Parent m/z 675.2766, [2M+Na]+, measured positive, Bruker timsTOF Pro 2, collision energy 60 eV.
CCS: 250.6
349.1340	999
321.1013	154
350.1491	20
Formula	C19H19FN2O2
Groups	amide, benzene ring, aryl fluoride
Smiles	c1cccc(C)c1C1(C(=O)Nc2ccc(F)c(C(N)=O)c2)CCC1
